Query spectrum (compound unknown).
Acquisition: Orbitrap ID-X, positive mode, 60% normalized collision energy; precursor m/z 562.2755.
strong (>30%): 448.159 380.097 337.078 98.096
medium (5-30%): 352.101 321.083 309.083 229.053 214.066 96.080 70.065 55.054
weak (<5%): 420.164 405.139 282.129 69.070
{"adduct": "[M+H]+", "neutral_mass": "561.2675", "formula": "C27H34F3N7O3", "class": "Pyrimidodiazepines", "groups": "amide; lactam; methoxy; tertiary amine; aniline nitrogen; benzene ring; piperidine", "smiles": "COc1cc(C(=O)NC2CCN(C)CC2)c(F)cc1Nc1ncc2c(n1)N(C1CCCC1)CC(F)(F)C(=O)N2C"}
